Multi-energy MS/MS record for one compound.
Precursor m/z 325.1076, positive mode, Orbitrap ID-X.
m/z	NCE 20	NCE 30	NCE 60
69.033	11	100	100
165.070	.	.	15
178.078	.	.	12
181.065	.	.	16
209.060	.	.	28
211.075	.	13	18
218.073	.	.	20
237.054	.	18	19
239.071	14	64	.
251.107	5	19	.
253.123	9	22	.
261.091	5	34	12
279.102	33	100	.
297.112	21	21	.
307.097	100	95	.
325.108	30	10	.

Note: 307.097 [C19H15O4+] is the top peak at low CE, replaced by 69.033 [C4H5O+] once the energy is high.
So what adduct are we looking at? [M+H-2H2O]+. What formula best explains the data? C19H20O7. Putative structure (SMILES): CC1CC(=O)C2C(O)(C1)CC(O)C13OC21C(=O)c1cccc(O)c1C3O.
